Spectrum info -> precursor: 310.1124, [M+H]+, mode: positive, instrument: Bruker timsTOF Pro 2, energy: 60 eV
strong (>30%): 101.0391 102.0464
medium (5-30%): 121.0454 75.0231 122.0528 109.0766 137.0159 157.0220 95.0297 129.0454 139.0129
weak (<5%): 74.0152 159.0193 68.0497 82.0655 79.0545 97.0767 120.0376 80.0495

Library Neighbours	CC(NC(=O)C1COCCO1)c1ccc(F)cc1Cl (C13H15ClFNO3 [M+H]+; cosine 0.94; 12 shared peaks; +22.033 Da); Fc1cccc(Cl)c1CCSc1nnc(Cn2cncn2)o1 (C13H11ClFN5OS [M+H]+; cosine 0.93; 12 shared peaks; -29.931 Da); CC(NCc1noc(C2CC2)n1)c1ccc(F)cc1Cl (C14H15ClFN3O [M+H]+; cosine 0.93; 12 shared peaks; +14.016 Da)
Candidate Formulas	C10H14F3N5O3 (+0.8 ppm), C16H15N5S (+1.0 ppm), C15H17ClFN3O (+2.3 ppm), C9H20N5O3PS (+8.7 ppm), C16H20FNS2 (+9.7 ppm); 40 CHNOPSFCl formulas within 10 ppm
Formula	C15H17ClFN3O
Fragments	157.0220 C8H7ClF+, 122.0528 C8H7F+, 121.0454 C8H6F+, 109.0766 C6H9N2+, 101.0391 C8H5+, 95.0297 C6H4F+, 75.0231 C6H3+
Groups	amide, benzene ring, pyrazole, aryl fluoride, aryl chloride
Smiles	Cc1cc(C)n(CC(=O)NC(C)c2ccc(F)cc2Cl)n1
Name	N-[(1R)-1-(2-chloro-4-fluorophenyl)ethyl]-2-(3,5-dimethyl-1H-pyrazol-1-yl)acetamide
